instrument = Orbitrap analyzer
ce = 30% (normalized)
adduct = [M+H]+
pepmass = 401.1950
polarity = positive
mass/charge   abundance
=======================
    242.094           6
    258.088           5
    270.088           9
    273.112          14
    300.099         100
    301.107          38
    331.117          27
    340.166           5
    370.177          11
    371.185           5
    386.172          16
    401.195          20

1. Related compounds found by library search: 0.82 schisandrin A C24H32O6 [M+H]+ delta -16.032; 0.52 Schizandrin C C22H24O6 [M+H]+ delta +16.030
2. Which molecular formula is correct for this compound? C23H28O6
3. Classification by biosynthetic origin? Shikimates and Phenylpropanoids / Lignans
4. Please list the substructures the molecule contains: methoxy, benzene ring
5. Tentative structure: COc1cc2c(c(OC)c1OC)-c1c(cc3c(c1OC)OCO3)CC(C)C(C)C2
6. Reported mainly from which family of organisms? Schisandraceae
